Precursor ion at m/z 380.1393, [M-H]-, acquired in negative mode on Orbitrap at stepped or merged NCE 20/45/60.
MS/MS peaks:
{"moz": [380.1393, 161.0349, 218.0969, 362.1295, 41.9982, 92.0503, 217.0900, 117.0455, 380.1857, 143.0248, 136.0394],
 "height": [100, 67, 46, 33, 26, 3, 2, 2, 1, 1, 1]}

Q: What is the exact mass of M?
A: 381.1477
Q: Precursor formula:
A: C24H18N3O2-
Q: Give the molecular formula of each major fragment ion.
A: 362.1295 C24H16N3O-, 218.0969 C16H12N-, 161.0349 C8H5N2O2-, 92.0503 C6H6N-, 41.9982 CNO-
Q: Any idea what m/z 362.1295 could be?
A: C24H16N3O-
Q: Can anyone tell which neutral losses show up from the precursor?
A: H2O (water) to 362.1295
Q: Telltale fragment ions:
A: 41.9982 = cyanate
Q: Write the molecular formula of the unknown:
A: C24H19N3O2
Q: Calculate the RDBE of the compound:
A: 17
Q: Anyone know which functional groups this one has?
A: amide; benzene ring; pyridine
Q: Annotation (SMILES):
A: Cc1ccc(-c2cc(C(=O)Nc3ccccc3C(N)=O)c3ccccc3n2)cc1
